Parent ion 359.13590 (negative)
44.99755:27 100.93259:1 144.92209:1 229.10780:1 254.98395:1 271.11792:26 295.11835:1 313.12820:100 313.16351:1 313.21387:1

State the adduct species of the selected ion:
[M+HCOO]-
Calculate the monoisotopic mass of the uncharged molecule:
314.1379
State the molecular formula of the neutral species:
C16H18N4O3
Contained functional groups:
amide, aniline nitrogen, benzene ring
Tentative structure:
O=C(C)Nc1ccc(Oc2ccc(NC(C)=O)c(N)c2)cc1N
Which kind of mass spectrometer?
Orbitrap ID-X
CE:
NCE 20%
